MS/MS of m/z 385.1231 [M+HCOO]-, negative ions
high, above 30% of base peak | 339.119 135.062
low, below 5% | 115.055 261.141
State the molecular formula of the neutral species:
C16H21FN2O3S
Can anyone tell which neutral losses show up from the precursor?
CH2O2 (formic acid from the adduct) to 339.119
Give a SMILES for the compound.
CS(=O)(=O)N1CCCC(NC(=O)CC=Cc2ccccc2F)C1
Instrument:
Bruker timsTOF Pro 2
Collision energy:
20 eV
Collision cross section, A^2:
191.4
